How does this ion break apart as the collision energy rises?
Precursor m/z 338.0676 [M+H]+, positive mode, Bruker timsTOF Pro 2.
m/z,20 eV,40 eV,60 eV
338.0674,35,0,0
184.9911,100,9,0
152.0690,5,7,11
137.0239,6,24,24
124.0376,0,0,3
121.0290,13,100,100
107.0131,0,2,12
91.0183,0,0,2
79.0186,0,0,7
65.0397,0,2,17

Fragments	184.9911 C7H5O4S+; 152.0690 C6H9F3N+; 107.0131 C6H3O2+
Formula	C13H14F3NO4S
Name	1-(1,3-dioxaindane-5-sulfonyl)-3-(trifluoromethyl)piperidine
Smiles	C1Oc2ccc(S(=O)(=O)N3CCCC(C(F)(F)F)C3)cc2O1
